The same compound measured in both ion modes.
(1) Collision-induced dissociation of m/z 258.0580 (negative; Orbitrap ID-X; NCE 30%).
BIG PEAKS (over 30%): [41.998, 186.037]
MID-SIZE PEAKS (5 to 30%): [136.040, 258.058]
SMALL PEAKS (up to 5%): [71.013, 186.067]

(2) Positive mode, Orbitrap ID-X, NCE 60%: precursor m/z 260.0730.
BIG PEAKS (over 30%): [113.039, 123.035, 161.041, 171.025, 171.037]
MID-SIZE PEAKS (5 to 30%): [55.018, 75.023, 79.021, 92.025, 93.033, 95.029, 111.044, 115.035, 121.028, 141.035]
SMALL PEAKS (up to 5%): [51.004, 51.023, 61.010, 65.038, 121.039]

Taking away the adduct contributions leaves 259.0653 from 258.0580 as [M-H]-; 259.0657 from 260.0730 as [M+H]+.
Formula: C11H11F2NO4
Fragments: from the [M+H]+ precursor, 171.025 C8H5F2O2+; 115.035 C6H5F2+; 95.029 C6H4F+; 92.025 C6H4O+; 75.023 C6H3+
Smiles: O=C(O)CCNC(=O)c1cccc(OC(F)F)c1
